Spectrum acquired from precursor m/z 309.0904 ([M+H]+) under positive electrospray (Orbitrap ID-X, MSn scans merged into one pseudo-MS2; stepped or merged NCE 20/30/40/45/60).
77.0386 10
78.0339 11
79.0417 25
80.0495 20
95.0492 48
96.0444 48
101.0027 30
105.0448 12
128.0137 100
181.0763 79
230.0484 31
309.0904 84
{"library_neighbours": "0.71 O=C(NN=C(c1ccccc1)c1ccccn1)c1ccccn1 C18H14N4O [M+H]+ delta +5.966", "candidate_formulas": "C17H13ClN4 (+0.8 ppm), C22H12O2 (-2.0 ppm), C12H18FO6P (+2.0 ppm), C10H19ClF2O6 (-2.3 ppm), C15H9FN6O (+3.0 ppm); 34 CHNOPSFCl formulas within 5 ppm", "formula": "C17H13ClN4", "smiles": "Clc1ccc(NN=C(c2ccccc2)c2ccccn2)nc1", "name": "JIB 04"}
